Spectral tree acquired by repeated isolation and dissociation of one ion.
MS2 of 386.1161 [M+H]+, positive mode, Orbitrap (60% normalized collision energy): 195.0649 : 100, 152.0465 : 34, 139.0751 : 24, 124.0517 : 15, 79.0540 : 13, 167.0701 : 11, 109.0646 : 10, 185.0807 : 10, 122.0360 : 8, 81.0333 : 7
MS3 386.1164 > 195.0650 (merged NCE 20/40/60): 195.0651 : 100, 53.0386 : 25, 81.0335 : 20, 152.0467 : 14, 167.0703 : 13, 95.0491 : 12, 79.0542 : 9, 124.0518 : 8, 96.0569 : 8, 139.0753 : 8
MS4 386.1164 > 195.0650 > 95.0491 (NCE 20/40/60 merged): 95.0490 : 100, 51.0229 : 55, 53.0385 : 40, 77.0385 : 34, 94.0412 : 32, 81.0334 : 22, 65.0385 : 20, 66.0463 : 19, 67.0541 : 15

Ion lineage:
C19H20N3O4S+ -(C9H9N3S)-> C10H11O4+
Q: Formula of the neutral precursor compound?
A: C19H19N3O4S
Q: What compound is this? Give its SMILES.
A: COc1cc(C(=O)Nc2nnc(Cc3ccccc3)s2)cc(OC)c1OC
